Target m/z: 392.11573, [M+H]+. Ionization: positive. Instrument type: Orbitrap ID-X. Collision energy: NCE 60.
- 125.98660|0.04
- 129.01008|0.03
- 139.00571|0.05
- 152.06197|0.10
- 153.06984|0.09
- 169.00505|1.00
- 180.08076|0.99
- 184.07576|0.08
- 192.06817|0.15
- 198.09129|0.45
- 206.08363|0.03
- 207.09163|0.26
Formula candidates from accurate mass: C22H18ClN3O2 (-0.8 ppm), C13H27Cl2N3O4S (-3.8 ppm), C14H16F3N5O5 (-4.9 ppm); 71 CHNOPSFCl formulas within 5 ppm
What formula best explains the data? C22H18ClN3O2
Contained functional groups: amide; methoxy; benzene ring; indole; aryl chloride
Which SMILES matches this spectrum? COc1ccc(Cl)cc1C(=O)NN=Cc1ccc2c(c1)c1ccccc1n2C
What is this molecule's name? 5-chloro-2-methoxy-N'-[(9-methyl-9H-carbazol-3-yl)methylene]benzohydrazide
